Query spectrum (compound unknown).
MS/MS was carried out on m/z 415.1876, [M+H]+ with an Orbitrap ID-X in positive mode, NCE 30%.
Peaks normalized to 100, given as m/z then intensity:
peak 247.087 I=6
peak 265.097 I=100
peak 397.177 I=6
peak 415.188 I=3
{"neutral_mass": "414.1804", "precursor_ion": "C23H23N6O2+", "fragments": "397.177 C23H21N6O+; 247.087 C16H11N2O+", "neutral_losses": "H2O (water) to 397.177", "formula": "C23H22N6O2", "rdbe": "16", "groups": "amide; benzene ring; pyrazole", "smiles": "CN(C)C(=O)Cn1ccc(NC(=O)c2cc(-c3ccccc3)n(-c3ccccc3)n2)n1"}
